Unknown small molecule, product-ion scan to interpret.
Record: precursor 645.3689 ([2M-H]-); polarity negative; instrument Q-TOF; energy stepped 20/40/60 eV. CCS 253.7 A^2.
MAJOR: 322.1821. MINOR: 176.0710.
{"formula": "C21H25NO2", "name": "1-(3,3-dimethyl-4-phenylpyrrolidin-1-yl)-3-(3-hydroxyphenyl)propan-1-one", "smiles": "CC1(C)CN(C(=O)CCc2cccc(O)c2)CC1c1ccccc1"}
